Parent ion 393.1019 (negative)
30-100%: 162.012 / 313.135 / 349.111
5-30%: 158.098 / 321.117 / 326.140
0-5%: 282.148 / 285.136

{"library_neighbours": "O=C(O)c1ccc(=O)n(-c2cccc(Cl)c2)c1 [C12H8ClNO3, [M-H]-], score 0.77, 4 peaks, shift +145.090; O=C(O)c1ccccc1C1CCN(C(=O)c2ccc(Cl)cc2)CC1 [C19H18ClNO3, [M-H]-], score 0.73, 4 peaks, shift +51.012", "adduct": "[M-H]-", "formula": "C22H19ClN2O3", "fragments": "349.111 C21H18ClN2O-; 313.135 C21H17N2O-; 162.012 C9H5ClN-", "neutral_losses": "CO2 (carbon dioxide) to 349.111", "groups": "carboxylic acid, amide, benzene ring, pyridine, piperidine, aryl chloride", "smiles": "O=C(c1cc(Cl)cc2cccnc12)N1CCC(C(=O)O)(c2ccccc2)CC1", "name": "1-(6-chloroquinoline-8-carbonyl)-4-phenylpiperidine-4-carboxylic acid", "instrument": "Bruker timsTOF Pro 2", "collision_energy": "20 eV", "ccs": "287.2"}
